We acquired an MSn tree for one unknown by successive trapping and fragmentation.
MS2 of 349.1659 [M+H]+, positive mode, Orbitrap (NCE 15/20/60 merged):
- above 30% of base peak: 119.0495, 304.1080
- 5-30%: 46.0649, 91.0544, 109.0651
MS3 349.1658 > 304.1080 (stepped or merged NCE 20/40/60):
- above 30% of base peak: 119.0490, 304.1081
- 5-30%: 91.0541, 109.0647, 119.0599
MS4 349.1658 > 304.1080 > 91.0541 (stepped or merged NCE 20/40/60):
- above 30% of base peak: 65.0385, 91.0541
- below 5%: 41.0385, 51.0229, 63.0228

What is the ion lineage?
C20H21N4O2+ -(C2H7N)-> C18H14N3O2+ -(C11H7N3O2)-> C7H7+
FORMULA	C20H20N4O2
SMILES	Cc1ccc(C(=O)Nc2c(C(=O)N(C)C)cnn2-c2ccccc2)cc1
